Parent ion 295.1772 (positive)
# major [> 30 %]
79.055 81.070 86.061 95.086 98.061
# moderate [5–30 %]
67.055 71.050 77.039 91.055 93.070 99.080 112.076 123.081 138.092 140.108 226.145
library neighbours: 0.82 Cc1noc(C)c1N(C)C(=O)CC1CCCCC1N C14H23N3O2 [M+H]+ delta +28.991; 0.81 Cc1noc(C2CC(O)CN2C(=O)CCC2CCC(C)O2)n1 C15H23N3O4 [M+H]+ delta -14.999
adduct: [M+H]+
formula: C14H22N4O3
fragments: 140.108 C8H14NO+; 98.061 C5H8NO+; 95.086 C7H11+; 86.061 C4H8NO+; 81.070 C6H9+; 79.055 C6H7+; 77.039 C6H5+; 67.055 C5H7+
smiles: n1(CCCC(=O)N2CCCCC2CCC(=O)O)cncn1
instrument: Bruker timsTOF Pro 2
collision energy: 60 eV
ccs: 162.5
